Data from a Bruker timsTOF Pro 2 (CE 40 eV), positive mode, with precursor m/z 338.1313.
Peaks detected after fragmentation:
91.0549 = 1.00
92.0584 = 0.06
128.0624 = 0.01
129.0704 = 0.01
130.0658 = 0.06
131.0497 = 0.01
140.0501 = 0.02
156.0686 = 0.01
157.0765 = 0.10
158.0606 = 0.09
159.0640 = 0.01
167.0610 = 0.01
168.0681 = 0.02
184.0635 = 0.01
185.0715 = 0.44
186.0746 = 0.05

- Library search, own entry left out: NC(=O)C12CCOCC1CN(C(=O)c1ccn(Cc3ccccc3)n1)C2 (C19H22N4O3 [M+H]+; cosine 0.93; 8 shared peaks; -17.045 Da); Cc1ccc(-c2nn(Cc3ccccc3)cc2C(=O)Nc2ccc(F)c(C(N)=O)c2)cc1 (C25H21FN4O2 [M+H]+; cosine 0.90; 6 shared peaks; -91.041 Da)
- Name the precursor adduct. [M+H]+
- Neutral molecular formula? C19H16FN3O2
- Major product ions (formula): 185.0715 C11H9N2O+; 157.0765 C10H9N2+
- Structure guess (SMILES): O=C(c1ccn(Cc2ccccc2)n1)N1CCOc2ccc(F)cc21
- Compound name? 4-(1-benzyl-1H-pyrazole-3-carbonyl)-6-fluoro-3,4-dihydro-2H-1,4-benzoxazine
